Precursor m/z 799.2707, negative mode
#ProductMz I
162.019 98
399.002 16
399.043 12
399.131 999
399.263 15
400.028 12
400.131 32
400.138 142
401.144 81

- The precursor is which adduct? [2M-H]-
- Write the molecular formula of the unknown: C22H19F3N2O2
- Instrument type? Bruker timsTOF Pro 2
- Energy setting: 60 eV
- Collision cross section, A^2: 259.1
